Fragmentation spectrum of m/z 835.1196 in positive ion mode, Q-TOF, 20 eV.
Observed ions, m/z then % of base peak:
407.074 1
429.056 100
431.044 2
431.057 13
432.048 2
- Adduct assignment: [2M+Na]+
- What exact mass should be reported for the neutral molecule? 406.0657
- Formula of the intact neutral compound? C18H18N2O5S2
